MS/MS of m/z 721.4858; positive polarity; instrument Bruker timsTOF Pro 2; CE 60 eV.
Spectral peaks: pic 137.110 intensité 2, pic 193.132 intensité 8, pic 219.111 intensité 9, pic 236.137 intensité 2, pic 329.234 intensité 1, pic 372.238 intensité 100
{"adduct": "[2M+Na]+", "precursor_ion": "C36H62N10NaO4+", "formula": "C18H31N5O2", "groups": "amide; urea; piperidine; pyrazole", "smiles": "CCn1nc(C)c(CNC(=O)NC(C)C(=O)N2CCCCC2C)c1C"}
